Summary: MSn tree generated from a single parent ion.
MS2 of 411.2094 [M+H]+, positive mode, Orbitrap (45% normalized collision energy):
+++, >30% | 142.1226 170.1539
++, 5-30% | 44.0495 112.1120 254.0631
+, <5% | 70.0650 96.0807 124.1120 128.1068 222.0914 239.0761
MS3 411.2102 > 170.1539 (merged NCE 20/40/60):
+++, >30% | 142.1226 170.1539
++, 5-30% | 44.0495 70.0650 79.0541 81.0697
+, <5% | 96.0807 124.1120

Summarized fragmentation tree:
C24H31N2O2S+ -(C14H11NOS)-> C10H20NO+
- Write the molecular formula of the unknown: C24H30N2O2S
- What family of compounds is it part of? Benzothiazines / Phenothiazines
- Structure, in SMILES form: CC(=O)c1ccc2c(c1)N(CCCN1CCC(CCO)CC1)c1ccccc1S2
- Compound: Piperacetazine
